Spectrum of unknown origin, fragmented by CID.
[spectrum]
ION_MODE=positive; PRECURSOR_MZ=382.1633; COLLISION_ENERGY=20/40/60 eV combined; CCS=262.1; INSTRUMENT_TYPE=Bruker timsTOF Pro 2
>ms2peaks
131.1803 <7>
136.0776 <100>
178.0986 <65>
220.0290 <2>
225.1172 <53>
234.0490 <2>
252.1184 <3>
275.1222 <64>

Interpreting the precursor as [M+H]+ gives M = 382.1633 - 1.0073, i.e. 381.1560 Da.
Even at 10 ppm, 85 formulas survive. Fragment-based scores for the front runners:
C15H20FN7O4 -0.1 ppm, 97%
C16H24N5O4P -1.5 ppm, 97%
C17H24ClN5O3 -2.0 ppm, 97%
C18H19N7O3 +2.8 ppm, 97%
C18H27N3O2S2 +4.1 ppm, 98%
Tie-break: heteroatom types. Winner C18H19N7O3 (+2.8 ppm, RDBE 13); runner-up C18H27N3O2S2 needs more element kinds.
Given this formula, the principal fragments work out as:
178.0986 C9H12N3O+, loss of C9H8N4O2
136.0776 C8H10NO+, loss of C10H10N6O2
The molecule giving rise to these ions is O=C1CC(C(=O)N2CCC(c3nccc(-c4cncnc4)n3)CC2)NC(=O)N1 (C18H19N7O3).
